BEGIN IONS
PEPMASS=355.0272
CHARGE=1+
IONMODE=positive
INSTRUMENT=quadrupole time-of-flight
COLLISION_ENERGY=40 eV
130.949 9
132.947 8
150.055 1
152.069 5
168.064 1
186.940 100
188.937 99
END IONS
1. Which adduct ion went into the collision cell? [M+H]+
2. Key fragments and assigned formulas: 186.940 C6H4BrO2+, 152.069 C6H9F3N+, 130.949 C4H4Br+
3. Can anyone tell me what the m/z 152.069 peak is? C6H9F3N+
4. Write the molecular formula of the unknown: C12H14BrF3N2O2
5. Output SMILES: Cc1cc(Br)oc1C(=O)N1CC(N)CCC1C(F)(F)F
6. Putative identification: 1-(5-bromo-3-methylfuran-2-carbonyl)-6-(trifluoromethyl)piperidin-3-amine
